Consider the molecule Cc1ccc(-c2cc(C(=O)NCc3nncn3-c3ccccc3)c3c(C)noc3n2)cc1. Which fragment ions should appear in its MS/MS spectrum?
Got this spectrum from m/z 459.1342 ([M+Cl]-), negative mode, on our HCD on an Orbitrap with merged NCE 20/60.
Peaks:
117.0452 = 478 C7H5N2- | 153.0579 = 60 | 154.0656 = 193 | 182.0604 = 908 | 342.1246 = 93 | 423.1577 = 1000 C24H19N6O2-
